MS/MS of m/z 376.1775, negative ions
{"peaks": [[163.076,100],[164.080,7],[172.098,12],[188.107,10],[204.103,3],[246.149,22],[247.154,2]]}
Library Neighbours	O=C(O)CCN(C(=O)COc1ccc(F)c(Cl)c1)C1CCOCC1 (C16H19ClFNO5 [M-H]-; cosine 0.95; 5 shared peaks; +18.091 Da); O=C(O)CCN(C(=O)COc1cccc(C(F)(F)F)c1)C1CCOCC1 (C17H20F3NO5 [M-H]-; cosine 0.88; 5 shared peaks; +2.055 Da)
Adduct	[M-H]-
Formula	C20H27NO6
Fragments	246.149 C15H20NO2-, 188.107 C12H14NO-, 172.098 C8H14NO3-, 163.076 C10H11O2-
Rdbe	8
Smiles	CC1(C)Cc2cccc(OCC(=O)N(CCC(=O)O)C3CCOCC3)c2O1
Name	3-{2-[(2,2-dimethyl-2,3-dihydro-1-benzofuran-7-yl)oxy]-N-(oxan-4-yl)acetamido}propanoic acid
Instrument	Bruker timsTOF Pro 2
Collision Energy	40 eV
Ccs	203.6
